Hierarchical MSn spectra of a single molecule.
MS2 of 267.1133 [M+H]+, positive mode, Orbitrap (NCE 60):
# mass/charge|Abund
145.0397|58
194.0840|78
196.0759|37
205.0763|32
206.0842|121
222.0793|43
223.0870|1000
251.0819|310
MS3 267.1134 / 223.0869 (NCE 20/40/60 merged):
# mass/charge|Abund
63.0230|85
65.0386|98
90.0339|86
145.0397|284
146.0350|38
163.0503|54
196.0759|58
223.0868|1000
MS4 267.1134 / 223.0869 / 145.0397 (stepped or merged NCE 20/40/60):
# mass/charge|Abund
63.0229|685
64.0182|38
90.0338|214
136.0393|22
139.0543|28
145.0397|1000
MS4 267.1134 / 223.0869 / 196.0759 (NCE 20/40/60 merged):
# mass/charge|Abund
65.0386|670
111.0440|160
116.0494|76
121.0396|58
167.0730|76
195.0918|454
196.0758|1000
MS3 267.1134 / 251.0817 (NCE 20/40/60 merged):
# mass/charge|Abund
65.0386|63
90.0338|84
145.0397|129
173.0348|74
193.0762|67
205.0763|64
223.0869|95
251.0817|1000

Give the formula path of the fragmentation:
C16H15N2O2+, minus C2H4O gives C14H11N2O+, minus C6H6 gives C8H5N2O+
C16H15N2O2+, minus C2H4O gives C14H11N2O+, minus CHN gives C13H10NO+
C16H15N2O2+, minus CH4 gives C15H11N2O2+
- Formula: C16H14N2O2
- Please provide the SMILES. c1nc2cc(OC)c(OC)cc2nc1-c1ccccc1
